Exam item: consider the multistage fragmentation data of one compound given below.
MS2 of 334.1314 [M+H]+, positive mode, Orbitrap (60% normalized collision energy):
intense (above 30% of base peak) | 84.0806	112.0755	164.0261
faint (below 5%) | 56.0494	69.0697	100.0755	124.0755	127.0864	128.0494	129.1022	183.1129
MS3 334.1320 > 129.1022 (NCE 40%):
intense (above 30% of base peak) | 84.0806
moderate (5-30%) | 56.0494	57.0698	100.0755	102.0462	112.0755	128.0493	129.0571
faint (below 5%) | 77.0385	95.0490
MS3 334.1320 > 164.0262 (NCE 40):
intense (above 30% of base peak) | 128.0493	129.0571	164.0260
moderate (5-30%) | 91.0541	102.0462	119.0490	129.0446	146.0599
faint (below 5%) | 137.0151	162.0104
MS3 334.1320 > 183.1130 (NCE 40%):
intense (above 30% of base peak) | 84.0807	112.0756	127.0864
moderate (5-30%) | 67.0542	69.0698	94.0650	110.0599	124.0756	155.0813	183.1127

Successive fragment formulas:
C17H21ClN3O2+ -(C11H8ClNO)-> C6H13N2O+
C17H21ClN3O2+ -(C8H14N2O2)-> C9H7ClN+
C17H21ClN3O2+ -(C8H6ClN)-> C9H15N2O2+
1. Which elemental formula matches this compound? C17H20ClN3O2
2. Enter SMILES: NC(=O)C1CCCN(C(=O)CCn2ccc3cc(Cl)ccc32)C1
